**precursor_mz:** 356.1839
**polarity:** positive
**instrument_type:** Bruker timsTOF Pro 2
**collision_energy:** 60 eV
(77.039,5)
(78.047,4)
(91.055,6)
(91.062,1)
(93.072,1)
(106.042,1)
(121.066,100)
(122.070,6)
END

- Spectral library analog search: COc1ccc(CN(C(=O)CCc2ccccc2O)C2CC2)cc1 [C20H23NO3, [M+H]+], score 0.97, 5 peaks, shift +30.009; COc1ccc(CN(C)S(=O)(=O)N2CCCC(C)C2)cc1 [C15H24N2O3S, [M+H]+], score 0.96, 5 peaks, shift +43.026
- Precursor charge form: [M+H]+
- What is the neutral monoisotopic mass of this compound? 355.1757
- So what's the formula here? C17H21N7O2
- What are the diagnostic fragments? 121.066 = methoxybenzyl; 91.055 = benzyl/tropylium; 77.039 = phenyl
- Connectivity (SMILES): c1cc(OC)ccc1Cn1cc(C(=O)NC(CCC)c2nnn[nH]2)cn1
- What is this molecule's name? 1-[(4-methoxyphenyl)methyl]-N-[1-(1H-1,2,3,4-tetrazol-5-yl)butyl]-1H-pyrazole-4-carboxamide
